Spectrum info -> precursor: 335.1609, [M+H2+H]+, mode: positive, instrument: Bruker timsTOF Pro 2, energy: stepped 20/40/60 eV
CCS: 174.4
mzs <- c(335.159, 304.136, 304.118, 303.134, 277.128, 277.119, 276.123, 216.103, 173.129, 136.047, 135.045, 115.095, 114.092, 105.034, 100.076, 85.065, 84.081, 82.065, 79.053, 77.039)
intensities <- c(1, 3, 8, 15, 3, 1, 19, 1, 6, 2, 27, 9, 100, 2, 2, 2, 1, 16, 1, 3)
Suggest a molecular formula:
C17H20N2O5
Deduced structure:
c1cc2c(cc1C(=O)NCC(CC)(CC)C(=O)O)C(=O)N(C)C2=O
